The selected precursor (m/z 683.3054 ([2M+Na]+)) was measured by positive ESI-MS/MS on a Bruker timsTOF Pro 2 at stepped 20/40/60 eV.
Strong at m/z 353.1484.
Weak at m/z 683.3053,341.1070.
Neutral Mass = 330.1580
Formula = C18H22N2O4
